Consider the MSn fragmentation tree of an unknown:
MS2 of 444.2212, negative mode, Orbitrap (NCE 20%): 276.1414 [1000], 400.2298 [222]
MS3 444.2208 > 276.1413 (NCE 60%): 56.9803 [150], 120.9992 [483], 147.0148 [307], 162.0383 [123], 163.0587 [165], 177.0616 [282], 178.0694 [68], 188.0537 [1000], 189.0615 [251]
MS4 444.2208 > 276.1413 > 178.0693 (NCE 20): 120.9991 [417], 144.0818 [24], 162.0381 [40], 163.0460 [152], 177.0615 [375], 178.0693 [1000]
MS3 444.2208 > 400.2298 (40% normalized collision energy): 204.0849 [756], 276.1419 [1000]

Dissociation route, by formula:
C25H34NO4S- -(C9H12O3)-> C16H22NOS- -(C6H10O)-> C10H12NS-
C25H34NO4S- -(CO2)-> C24H34NO2S-
Q: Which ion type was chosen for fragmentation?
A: [M-H]-
Q: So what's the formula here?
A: C25H35NO4S
Q: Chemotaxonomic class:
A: Organoheterocyclic compounds > Thiophenes > Thiophene carboxylic acids and derivatives
Q: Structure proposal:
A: O=C(O)c1sc(C#CC(C)(C)C)cc1N(C(=O)C1CCC(C)CC1)C1CCC(O)CC1
Q: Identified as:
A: Lomibuvir
